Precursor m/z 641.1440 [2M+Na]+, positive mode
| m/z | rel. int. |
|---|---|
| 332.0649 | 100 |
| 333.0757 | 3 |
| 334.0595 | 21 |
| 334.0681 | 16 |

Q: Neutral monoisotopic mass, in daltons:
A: 309.0768
Q: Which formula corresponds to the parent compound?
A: C15H16ClNO4
Q: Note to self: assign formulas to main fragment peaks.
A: 332.0649 C15H16ClNNaO4+
Q: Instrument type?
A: Bruker timsTOF Pro 2
Q: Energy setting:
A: 40 eV
Q: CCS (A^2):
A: 242.4
